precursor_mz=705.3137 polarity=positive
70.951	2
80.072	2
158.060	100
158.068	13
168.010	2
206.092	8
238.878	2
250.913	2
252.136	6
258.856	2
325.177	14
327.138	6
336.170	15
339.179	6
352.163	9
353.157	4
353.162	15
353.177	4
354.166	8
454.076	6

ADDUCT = [2M+H]+
NEUTRAL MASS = 352.1535
FORMULA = C19H20N4O3
FRAGMENTS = 353.162 C19H21N4O3+; 206.092 C10H12N3O2+; 158.060 C10H8NO+
SMILES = N1(C(=O)c2cc3ccccc3n2C)CC2COCC2(c2nnc(C)o2)C1
INSTRUMENT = Bruker timsTOF Pro 2
COLLISION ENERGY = 40 eV
CCS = 252.1
